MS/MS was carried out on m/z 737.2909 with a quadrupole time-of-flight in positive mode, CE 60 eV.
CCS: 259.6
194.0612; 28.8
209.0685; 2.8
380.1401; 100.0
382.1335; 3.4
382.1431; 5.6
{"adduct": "[2M+Na]+", "formula": "C19H23N3O2S", "fragments": "380.1401 C19H23N3NaO2S+, 194.0612 C8H13NNaOS+", "groups": "amide; thioether; benzene ring; piperidine; pyrimidine", "smiles": "C=CCn1c(SCC(=O)N2CCCC(C)C2)nc2ccccc2c1=O"}
